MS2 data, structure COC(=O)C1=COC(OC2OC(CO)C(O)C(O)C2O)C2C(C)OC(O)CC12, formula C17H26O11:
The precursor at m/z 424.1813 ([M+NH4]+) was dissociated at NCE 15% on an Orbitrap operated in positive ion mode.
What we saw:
strong (>30%): 227.0916 [C11H15O5+]
medium (5-30%): 183.0653 [C9H11O4+] 195.0653 [C10H11O4+] 209.0810 [C11H13O4+]
weak (<5%): 139.0389 [C7H7O3+] 177.0548 [C10H9O3+] 181.0860 [C10H13O3+]
